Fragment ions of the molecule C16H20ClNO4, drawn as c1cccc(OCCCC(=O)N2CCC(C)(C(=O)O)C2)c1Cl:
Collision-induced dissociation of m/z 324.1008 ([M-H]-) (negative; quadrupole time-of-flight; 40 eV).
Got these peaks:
peak_mz = [84.0446,126.9957,128.0713,196.0977]
y = [3,100,19,9]
ion = ["C4H6NO-","C6H4ClO-","C6H10NO2-","C10H14NO3-"]
